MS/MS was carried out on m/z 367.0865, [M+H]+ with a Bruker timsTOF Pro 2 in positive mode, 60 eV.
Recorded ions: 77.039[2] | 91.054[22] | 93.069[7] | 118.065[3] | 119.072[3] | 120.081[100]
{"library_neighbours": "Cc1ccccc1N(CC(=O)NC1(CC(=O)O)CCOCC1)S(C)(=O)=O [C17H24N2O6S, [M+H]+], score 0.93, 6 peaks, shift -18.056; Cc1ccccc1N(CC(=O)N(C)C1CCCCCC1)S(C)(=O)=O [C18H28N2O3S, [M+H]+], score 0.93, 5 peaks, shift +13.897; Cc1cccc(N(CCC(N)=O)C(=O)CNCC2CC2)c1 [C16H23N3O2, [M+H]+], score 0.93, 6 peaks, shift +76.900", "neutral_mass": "366.0805", "candidate_formulas": "C17H19ClN2O3S (-3.5 ppm), C10H18F4N4O2S2 (-4.1 ppm), C13H14F4N4O2S (+5.1 ppm), C15H15ClF4N2O2 (+9.3 ppm), C8H24ClN6O2PS2 (-9.9 ppm); 153 CHNOPSFCl formulas within 10 ppm", "formula": "C17H19ClN2O3S", "fragments": "120.081 C8H10N+, 118.065 C8H8N+, 93.069 C7H9+, 91.054 C7H7+", "smiles": "Cc1ccc(N(CC(=O)Nc2ccc(Cl)cc2C)S(C)(=O)=O)cc1"}
